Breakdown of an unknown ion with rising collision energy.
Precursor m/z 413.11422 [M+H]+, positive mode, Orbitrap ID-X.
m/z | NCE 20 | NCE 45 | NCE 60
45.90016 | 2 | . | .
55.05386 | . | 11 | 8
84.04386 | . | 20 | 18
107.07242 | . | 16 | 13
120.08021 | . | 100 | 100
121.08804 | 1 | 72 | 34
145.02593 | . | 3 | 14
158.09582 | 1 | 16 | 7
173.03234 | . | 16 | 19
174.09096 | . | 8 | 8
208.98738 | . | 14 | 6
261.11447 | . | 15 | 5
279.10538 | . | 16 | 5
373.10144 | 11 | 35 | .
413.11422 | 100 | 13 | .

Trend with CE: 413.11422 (C19H20F3N2O3S+) dominant early, 120.08021 (C8H10N+) dominant late.
Q: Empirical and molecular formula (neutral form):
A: C19H19F3N2O3S
Q: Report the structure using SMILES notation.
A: Cc1ccc(N2CC(CNS(=O)(=O)c3cccc(C(F)(F)F)c3)CC2=O)cc1
